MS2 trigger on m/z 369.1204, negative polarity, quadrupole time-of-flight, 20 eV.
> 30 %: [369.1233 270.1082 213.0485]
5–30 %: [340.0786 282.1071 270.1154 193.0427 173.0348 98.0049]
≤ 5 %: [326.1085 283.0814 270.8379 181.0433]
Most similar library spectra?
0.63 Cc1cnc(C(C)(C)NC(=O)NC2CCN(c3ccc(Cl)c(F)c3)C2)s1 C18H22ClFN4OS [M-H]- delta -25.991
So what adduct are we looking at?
[M-H]-
Formulas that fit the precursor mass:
C16H20F2N4O2S (+0.5 ppm), C20H25Cl2FO (+2.8 ppm), C21H20ClFN2O (+7.7 ppm); 110 CHNOPSFCl formulas within 10 ppm
Provide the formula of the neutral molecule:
C16H20F2N4O2S
Assigned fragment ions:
340.0786 C14H14F2N4O2S-; 213.0485 C9H7F2N2O2-; 193.0427 C9H6FN2O2-; 181.0433 C8H9N2OS-; 173.0348 C9H5N2O2-
Which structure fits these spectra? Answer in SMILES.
CCC(NC(=O)NCc1ccnc(OCC(F)F)c1)c1nc(C)cs1
